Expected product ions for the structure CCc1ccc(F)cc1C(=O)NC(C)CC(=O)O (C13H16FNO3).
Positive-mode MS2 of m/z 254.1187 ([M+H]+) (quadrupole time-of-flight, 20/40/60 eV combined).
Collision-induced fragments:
77.0394 17
103.0546 23
109.0453 14
123.0609 7
133.0453 17
151.0562 100
